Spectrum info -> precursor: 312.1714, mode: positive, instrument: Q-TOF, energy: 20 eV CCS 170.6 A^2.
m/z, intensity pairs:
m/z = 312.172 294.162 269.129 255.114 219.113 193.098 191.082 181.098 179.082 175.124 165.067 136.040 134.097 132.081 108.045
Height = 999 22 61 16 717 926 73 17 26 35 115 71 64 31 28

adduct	[M+H]+
formula	C18H21N3O2
smiles	Cc1cc(O)nc(C(=O)N2CCCN(c3ccccc3)CC2)c1
